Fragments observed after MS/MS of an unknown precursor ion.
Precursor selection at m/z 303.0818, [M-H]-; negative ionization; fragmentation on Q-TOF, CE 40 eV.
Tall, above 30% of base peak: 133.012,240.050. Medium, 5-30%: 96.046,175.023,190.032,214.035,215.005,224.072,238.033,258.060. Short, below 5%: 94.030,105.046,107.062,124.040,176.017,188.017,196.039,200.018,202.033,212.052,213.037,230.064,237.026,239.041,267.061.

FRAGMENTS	258.060 C14H12NO2S-; 240.050 C14H10NOS-; 238.033 C14H8NOS-; 215.005 C11H5NO2S-; 214.035 C12H8NOS-; 175.023 C10H7OS-; 133.012 C8H5S-; 96.046 C5H6NO-
NEUTRAL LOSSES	CH3NO (formamide (or NH3 + CO)) to 258.060
FORMULA	C15H16N2O3S
RDBE	9
SMILES	C1CN(C(=O)c2cccc3ccsc23)CC(O)(C(N)=O)C1
